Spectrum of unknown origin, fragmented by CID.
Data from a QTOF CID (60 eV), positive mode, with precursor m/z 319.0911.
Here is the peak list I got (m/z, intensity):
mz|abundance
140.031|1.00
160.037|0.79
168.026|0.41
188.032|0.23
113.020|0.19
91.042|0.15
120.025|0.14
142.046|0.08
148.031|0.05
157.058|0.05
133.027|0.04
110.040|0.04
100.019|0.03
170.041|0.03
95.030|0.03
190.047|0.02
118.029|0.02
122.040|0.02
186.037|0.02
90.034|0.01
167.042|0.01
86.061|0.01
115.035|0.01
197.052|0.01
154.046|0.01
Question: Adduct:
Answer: [M+H]+
Question: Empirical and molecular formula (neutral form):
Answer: C13H13F3N2O4
Question: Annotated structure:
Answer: Cc1nc(C(F)(F)F)ccc1C(=O)NC1CCOC1C(=O)O
